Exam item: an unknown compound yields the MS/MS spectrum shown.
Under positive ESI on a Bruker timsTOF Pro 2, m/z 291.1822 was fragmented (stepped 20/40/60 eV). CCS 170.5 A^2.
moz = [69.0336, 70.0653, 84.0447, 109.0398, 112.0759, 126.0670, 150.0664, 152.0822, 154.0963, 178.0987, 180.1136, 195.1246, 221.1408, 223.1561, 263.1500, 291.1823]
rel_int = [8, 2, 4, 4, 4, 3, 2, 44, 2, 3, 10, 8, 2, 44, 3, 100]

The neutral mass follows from [M+H]+ as 291.1822 - 1.0073 = 290.1749 Da.
11 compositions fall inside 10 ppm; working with C15H22N4O2 (+2.2 ppm; RDBE 7).
Working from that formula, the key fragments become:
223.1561 C11H19N4O+, loss of C4H4O
195.1246 C9H15N4O+, loss of C6H8O
180.1136 C9H14N3O+, loss of C6H9NO
178.0987 C9H12N3O+, loss of C6H11NO
152.0822 C7H10N3O+, loss of C8H13NO
112.0759 C6H10NO+, loss of C9H13N3O
109.0398 C5H5N2O+, loss of C10H18N2O
84.0447 C4H6NO+, loss of C11H17N3O
69.0336 C4H5O+, loss of C11H18N4O
Structure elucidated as CCOc1cc(C)nc(N2CCN(C(=O)C3CC3)CC2)n1; its formula is C15H22N4O2.
